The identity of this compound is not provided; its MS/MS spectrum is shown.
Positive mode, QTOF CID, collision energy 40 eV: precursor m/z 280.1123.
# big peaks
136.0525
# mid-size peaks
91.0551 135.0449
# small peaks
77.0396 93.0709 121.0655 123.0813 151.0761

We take [M+H]+, so the intact neutral weighs 280.1123 - 1.0073 = 279.1050 Da.
Accurate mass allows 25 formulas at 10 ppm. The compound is C13H17N3O2S (+3.1 ppm, 7 rings plus double bonds).
Key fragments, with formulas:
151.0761 C9H11O2+, loss of C4H7N3S
135.0449 C8H7O2+, loss of C5H11N3S
91.0551 C7H7+, loss of C6H11N3O2S; benzyl/tropylium
Annotation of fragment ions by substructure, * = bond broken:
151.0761 *Cc1cccc(OC)c1OC
135.0449 *c1cccc(OC)c1OC
The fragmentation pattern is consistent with CCc1nnc(NCc2cccc(OC)c2OC)s1, formula C13H17N3O2S.
